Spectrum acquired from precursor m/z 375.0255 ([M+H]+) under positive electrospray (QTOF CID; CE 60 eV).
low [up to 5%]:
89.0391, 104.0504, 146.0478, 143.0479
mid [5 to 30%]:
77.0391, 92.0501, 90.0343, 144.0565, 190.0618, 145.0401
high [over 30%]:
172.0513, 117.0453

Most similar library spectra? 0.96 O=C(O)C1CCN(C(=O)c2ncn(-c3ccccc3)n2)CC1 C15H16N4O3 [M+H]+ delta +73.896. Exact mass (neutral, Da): 374.0179. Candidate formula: C16H12BrFN4O. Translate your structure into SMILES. CN(C(=O)c1ncn(-c2ccccc2)n1)c1ccc(Br)cc1F.
